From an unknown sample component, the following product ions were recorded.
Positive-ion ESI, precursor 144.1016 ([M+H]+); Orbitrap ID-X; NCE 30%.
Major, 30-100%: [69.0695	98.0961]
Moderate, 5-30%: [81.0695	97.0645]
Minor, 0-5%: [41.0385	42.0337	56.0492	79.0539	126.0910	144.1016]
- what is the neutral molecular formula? C7H13NO2
- SMILES: C1CCCC1(CN)C(=O)O
- Identify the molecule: 1-(aminomethyl)cyclopentanecarboxylic acid
